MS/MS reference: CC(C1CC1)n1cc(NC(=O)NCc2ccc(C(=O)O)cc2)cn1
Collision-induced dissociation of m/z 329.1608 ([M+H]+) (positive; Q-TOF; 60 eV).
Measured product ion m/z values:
strong (>30%): 107.0495 135.0444
medium (5-30%): 110.0352 77.0392
weak (<5%): 84.0561 82.0408 79.0546 89.0392
CCS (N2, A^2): 188.2
